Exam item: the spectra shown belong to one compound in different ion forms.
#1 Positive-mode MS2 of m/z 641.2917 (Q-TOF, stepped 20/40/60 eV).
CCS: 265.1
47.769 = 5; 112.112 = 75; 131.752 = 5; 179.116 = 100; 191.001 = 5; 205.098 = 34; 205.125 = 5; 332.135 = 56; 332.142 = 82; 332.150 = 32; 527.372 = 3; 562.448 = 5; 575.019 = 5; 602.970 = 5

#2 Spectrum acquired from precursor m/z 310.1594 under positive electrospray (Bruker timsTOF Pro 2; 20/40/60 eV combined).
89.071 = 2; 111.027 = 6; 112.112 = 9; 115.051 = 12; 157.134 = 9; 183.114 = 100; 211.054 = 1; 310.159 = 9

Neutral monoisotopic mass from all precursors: 309.1512 from 641.2917 as [2M+Na]+, 309.1521 from 310.1594 as [M+H]+.
Chemical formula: C15H23N3O2S. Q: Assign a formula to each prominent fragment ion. from the [M+H]+ precursor, 183.114 C9H15N2O2+; 157.134 C8H17N2O+; 115.051 C4H7N2O2+; 112.112 C7H14N+; 111.027 C6H7S+. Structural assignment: CN(CC(=O)NC(=O)NCCc1cccs1)C1CCCC1. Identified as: 1-{2-[cyclopentyl(methyl)amino]acetyl}-3-[2-(thiophen-2-yl)ethyl]urea.
